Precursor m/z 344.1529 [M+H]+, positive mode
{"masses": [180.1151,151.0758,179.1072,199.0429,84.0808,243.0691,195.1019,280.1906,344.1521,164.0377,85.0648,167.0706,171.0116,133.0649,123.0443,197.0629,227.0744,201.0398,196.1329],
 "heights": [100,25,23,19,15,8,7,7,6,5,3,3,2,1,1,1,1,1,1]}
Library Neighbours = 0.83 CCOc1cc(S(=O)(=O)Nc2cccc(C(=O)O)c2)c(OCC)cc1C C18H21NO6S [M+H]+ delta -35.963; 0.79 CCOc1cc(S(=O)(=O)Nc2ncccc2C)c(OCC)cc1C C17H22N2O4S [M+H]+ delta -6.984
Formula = C16H25NO5S
Groups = sulfonamide; benzene ring
Smiles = CCOc1cc(S(=O)(=O)NCC2CCCO2)c(OCC)cc1C
Instrument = Bruker timsTOF Pro 2
Collision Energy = 20 eV
Ccs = 181.6
